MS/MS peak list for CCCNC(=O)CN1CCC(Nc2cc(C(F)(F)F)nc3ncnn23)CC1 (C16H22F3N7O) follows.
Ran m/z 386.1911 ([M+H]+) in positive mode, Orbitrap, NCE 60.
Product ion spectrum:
dominant: 44.049 [C2H6N+] 72.081 [C4H10N+] 96.081 [C6H10N+] 256.080 [C10H9F3N5+]
intermediate: 42.034 [C2H4N+] 55.054 [C4H7+] 69.070 [C5H9+] 84.081 [C5H10N+] 124.076 [C7H10NO+] 203.054 204.049 [C6H5F3N5+]
minor: 129.102 [C6H13N2O+]
